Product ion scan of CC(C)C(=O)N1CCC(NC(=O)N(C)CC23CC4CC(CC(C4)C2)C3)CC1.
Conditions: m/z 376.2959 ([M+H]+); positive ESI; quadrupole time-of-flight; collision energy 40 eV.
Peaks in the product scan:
Large [30-100%]: 149.133 [C11H17+]
Medium [5-30%]: 127.087 [C6H11N2O+] 180.176 [C12H22N+] 197.129 [C10H17N2O2+]
Small [0-5%]: 93.070 [C7H9+] 107.086 [C8H11+] 121.102 [C9H13+]
